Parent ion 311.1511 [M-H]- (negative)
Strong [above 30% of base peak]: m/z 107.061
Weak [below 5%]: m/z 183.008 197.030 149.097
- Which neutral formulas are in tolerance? C17H20N4O2 (-0.8 ppm), C14H26F2O3S (+4.2 ppm), C17H25FO2S (+7.8 ppm); 30 CHNOPSFCl formulas within 10 ppm
- Formula: C17H20N4O2
- Does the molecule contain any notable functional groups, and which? urea, pyridine
- SMILES: Cc1cncc(NC(=O)NC2CCCOC2c2ccncc2)c1
- MS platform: Bruker timsTOF Pro 2
- CE: 40 eV
- CCS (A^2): 188.5
